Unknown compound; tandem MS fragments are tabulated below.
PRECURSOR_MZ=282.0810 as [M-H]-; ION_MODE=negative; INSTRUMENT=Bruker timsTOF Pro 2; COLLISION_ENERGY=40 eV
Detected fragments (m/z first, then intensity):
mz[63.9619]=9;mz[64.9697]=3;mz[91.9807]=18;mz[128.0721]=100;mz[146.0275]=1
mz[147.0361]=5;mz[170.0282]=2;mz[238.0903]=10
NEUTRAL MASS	283.0878
PRECURSOR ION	C13H16NO4S-
FRAGMENTS	238.0903 C12H16NO2S-, 128.0721 C6H10NO2-, 91.9807 CH2NO2S-
NEUTRAL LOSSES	CO2 (carbon dioxide) to 238.0903
FORMULA	C13H17NO4S
RDBE	6
GROUPS	carboxylic acid; sulfonamide; benzene ring; piperidine
SMILES	O=C(O)C1CCCN(S(=O)(=O)Cc2ccccc2)C1
NAME	1-phenylmethanesulfonylpiperidine-3-carboxylic acid
